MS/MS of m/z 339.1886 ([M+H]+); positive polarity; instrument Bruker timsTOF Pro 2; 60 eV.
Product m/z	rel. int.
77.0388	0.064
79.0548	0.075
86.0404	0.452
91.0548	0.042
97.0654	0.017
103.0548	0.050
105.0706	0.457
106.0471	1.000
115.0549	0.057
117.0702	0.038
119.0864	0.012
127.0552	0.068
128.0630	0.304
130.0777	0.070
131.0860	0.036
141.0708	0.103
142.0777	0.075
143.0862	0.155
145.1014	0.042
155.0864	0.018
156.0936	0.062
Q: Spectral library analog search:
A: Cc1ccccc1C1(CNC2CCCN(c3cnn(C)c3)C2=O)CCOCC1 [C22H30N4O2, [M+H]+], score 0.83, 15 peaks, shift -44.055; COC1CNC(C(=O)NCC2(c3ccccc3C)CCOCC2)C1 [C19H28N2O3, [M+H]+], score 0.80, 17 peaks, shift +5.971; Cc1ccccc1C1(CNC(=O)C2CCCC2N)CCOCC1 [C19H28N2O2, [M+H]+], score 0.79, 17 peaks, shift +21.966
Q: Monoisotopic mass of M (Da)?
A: 338.1806
Q: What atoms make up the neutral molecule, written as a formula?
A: C18H24F2N2O2
Q: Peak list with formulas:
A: 156.0936 C12H12+; 142.0777 C11H10+; 130.0777 C10H10+; 106.0471 C4H6F2N+; 103.0548 C8H7+; 86.0404 C4H5FN+; 79.0548 C6H7+; 77.0388 C6H5+
Q: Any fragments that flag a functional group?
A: 77.0388 = phenyl
Q: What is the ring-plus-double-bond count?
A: 7
Q: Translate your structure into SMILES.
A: Cc1ccccc1C1(CNC(=O)C2CC(F)(F)CN2)CCOCC1
